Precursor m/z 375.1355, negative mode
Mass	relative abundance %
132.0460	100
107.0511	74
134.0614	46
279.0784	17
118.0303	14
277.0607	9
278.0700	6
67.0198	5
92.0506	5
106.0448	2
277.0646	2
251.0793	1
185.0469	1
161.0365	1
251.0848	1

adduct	[M-H]-
formula	C22H20N2O4
fragments	134.0614 C8H8NO-; 132.0460 C8H6NO-; 107.0511 C7H7O-
rdbe	14
name	N-(4-{[(4S)-8-methyl-3,4-dihydro-2H-1-benzopyran-4-yl]carbamoyl}phenyl)furan-2-carboxamide
smiles	Cc1cccc2c1OCCC2NC(=O)c1ccc(NC(=O)c2ccco2)cc1
instrument	Bruker timsTOF Pro 2
collision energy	60 eV
ccs	206.7
